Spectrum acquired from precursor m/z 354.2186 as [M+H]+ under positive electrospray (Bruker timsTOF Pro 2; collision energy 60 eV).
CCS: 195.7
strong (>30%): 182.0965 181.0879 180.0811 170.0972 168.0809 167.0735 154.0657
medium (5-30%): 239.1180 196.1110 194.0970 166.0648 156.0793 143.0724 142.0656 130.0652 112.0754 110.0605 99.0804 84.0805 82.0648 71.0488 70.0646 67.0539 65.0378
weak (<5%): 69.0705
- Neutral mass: 353.2103
- Best-matching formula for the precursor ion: C21H28N3O2+
- Which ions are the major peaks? 182.0965 C13H12N+, 170.0972 C12H12N+, 168.0809 C12H10N+, 167.0735 C12H9N+, 154.0657 C11H8N+
- Peak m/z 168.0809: C12H10N+
- Loss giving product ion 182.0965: C8H16N2O2
- Which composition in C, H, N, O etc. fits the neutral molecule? C21H27N3O2
- Anyone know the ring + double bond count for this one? 10
- Which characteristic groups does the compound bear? methoxy, urea, benzene ring, pyridine, piperidine, pyrrolidine
- Structure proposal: COCC1CCN(C(=O)N2CCC(c3ccnc4ccccc34)CC2)C1
